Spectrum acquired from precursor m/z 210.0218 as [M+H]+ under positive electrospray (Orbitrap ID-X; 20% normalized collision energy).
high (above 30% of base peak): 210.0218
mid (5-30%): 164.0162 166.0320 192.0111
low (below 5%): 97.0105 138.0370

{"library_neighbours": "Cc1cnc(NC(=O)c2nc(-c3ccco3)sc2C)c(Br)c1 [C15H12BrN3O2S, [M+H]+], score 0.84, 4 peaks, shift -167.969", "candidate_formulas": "C7H9F2NS2 (+0.4 ppm), C9H7NO3S (-0.7 ppm), C7HF2N5O (-1.9 ppm), C6H5F2NO5 (+4.5 ppm)", "formula": "C9H7NO3S", "precursor_ion": "C9H8NO3S+", "fragments": "192.0111 C9H6NO2S+, 166.0320 C8H8NOS+, 164.0162 C8H6NOS+", "rdbe": "7", "smiles": "Cc1nc(-c2cc(C(=O)O)co2)cs1"}
